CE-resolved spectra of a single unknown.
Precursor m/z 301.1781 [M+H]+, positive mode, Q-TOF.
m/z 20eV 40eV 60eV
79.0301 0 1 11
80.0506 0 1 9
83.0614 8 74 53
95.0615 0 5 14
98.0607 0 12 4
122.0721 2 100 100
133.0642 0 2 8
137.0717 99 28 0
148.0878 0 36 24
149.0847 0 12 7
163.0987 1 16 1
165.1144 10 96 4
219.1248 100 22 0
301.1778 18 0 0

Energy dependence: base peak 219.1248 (C11H15N4O+) at low CE -> 122.0721 (C6H8N3+) at high CE.
1. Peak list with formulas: 219.1248 C11H15N4O+; 165.1144 C8H13N4+; 163.0987 C8H11N4+; 148.0878 C8H10N3+; 137.0717 C7H9N2O+; 122.0721 C6H8N3+; 98.0607 C5H8NO+; 95.0615 C5H7N2+
2. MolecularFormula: C15H20N6O
3. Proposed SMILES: Cc1cnn(CCC(=O)N2CCN(c3ncccn3)CC2)c1
